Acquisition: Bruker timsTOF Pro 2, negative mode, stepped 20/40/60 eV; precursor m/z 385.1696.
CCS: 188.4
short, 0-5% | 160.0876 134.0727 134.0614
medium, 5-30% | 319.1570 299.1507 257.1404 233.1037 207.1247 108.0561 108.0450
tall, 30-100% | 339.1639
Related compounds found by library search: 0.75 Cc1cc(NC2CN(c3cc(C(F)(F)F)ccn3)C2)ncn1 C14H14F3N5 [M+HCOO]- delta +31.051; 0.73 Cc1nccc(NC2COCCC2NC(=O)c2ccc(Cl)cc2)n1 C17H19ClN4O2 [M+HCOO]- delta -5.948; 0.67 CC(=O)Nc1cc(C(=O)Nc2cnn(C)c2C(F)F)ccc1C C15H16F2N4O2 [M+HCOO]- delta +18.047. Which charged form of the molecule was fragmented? [M+HCOO]-. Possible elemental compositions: C16H22F2N4O2 (+0.9 ppm), C9H22F2N10S (-1.1 ppm), C18H29ClN2S (-7.6 ppm); 43 CHNOPSFCl formulas within 10 ppm. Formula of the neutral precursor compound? C16H22F2N4O2. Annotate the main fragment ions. 339.1639 C16H21F2N4O2-; 319.1570 C16H20FN4O2-; 299.1507 C16H19N4O2-; 257.1404 C14H17N4O-; 233.1037 C11H13N4O2-; 207.1247 C10H15N4O-; 108.0561 C5H6N3-; 108.0450 C6H6NO-. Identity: 2-(3,3-difluorocyclobutyl)-N-[(3S,4S)-3-[(2-methylpyrimidin-4-yl)amino]oxan-4-yl]acetamide. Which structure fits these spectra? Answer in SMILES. Cc1nccc(NC2COCCC2NC(=O)CC2CC(F)(F)C2)n1.
